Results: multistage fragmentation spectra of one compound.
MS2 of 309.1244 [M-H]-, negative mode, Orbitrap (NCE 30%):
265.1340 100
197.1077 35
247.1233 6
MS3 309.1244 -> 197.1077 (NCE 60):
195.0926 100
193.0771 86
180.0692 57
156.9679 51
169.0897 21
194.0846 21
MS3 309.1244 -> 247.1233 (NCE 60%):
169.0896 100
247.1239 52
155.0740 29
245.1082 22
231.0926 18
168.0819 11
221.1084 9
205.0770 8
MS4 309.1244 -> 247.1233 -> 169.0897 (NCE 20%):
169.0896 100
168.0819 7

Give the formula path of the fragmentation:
C18H17N2O3- -(C5H4O3)-> C13H13N2-
C18H17N2O3- -(CH2O3)-> C17H15N2- -(C5H4N)-> C12H11N-
formula: C18H18N2O3
smiles: Cc1ccc(Cc2ccccn2)cc1NC(=O)C1(C(=O)O)CC1
